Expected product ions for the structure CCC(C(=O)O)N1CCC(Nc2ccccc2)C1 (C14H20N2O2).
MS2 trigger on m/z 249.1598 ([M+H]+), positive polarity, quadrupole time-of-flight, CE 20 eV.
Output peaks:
strong | 156.1023 / 249.1600 / 203.1547 / 128.1074
medium | 116.0709 / 118.0653 / 110.0968 / 134.0845
Collision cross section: 157.5
